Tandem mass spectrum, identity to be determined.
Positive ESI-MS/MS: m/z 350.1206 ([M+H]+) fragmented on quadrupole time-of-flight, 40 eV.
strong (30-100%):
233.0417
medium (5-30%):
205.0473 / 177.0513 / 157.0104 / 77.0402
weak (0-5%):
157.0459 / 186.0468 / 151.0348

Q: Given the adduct [M+H]+, what is the neutral mass? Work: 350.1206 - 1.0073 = 349.1133 Da.
Mass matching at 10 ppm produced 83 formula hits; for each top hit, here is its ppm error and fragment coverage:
C13H15N7O5 -0.4 ppm, 99%
C13H23N3O4S2 +0.9 ppm, 96%
C18H17F2NO4 +2.2 ppm, 99%
C12H19N3O9 +3.4 ppm, 100%
C14H16FN7OS +3.5 ppm, 100%
Fragments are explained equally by C18H17F2NO4 and C12H19N3O9; identified formula C18H17F2NO4 (+2.2 ppm, RDBE 10).
Main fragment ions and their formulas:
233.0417 C13H7F2O2+, loss of C5H11NO2
205.0473 C12H7F2O+, loss of C6H11NO3
177.0513 C11H7F2+, loss of C7H11NO4
157.0104 C7H3F2O2+, loss of C11H15NO2
Annotated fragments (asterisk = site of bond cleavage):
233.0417 *C(=O)c1cc(F)c(Oc2ccccc2)c(F)c1
205.0473 *c1cc(F)c(Oc2ccccc2)c(F)c1
157.0104 *Oc1c(F)cc(C(*)=O)cc1F
Annotation: COCC1(O)CN(C(=O)c2cc(F)c(Oc3ccccc3)c(F)c2)C1, C18H17F2NO4
